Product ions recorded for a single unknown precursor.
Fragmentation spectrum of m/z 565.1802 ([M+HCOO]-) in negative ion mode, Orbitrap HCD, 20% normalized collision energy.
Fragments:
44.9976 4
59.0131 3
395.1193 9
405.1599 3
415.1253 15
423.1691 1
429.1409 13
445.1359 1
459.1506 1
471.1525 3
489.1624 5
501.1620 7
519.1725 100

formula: C26H27F3N2O6
smiles: OCC(C)(C)c1cc2cc(NC(=O)C3(c4ccc5c(c4)OC(F)(F)O5)CC3)c(F)cc2n1CC(O)CO
name: Tezacaftor
